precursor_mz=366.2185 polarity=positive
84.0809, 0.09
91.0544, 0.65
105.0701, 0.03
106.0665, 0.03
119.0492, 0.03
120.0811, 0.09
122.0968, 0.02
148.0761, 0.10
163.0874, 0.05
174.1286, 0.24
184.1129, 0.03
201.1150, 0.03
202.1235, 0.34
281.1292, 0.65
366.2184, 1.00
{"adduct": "[M+H]+", "formula": "C22H27N3O2", "precursor_ion": "C22H28N3O2+", "fragments": "281.1292 C17H17N2O2+; 202.1235 C13H16NO+; 174.1286 C12H16N+; 148.0761 C9H10NO+; 91.0544 C7H7+", "smiles": "CN(C)c1cccc(C(=O)NCc2ccc(C(=O)N3CCCCC3)cc2)c1", "instrument": "Bruker timsTOF Pro 2", "collision_energy": "stepped 20/40/60 eV", "ccs": "187.2"}
